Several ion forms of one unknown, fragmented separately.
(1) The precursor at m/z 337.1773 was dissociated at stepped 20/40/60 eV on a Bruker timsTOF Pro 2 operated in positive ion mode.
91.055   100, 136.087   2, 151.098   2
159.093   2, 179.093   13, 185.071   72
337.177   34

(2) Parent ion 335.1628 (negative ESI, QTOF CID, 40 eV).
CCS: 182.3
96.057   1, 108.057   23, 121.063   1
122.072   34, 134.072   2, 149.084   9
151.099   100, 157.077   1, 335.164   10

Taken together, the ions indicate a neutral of 336.1700 from 337.1773 as [M+H]+; 336.1701 from 335.1628 as [M-H]-.
- What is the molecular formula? C18H20N6O
- Product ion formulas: from the [M-H]- precursor, 151.099 C7H11N4-; 149.084 C7H9N4-; 122.072 C6H8N3-; 108.057 C5H6N3-
- Any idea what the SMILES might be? c1cccc(Cn2cc(C(=O)N3CCC(c4n[nH]c(C)n4)C3)cn2)c1
